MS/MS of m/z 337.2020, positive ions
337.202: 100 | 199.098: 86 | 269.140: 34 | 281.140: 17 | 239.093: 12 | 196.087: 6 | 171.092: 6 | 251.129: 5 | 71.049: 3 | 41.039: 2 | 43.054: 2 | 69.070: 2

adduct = [M+H]+
formula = C20H24N4O
precursor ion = C20H25N4O+
fragments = 281.140 C16H17N4O+; 269.140 C15H17N4O+; 239.093 C13H11N4O+; 199.098 C11H11N4+; 196.087 C12H10N3+
rdbe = 11
smiles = c1c(-c2noc(CCC)n2)c(NC2CCCC2)nc2cc(C)ccc12
instrument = Orbitrap ID-X
collision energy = merged NCE 20/45/60
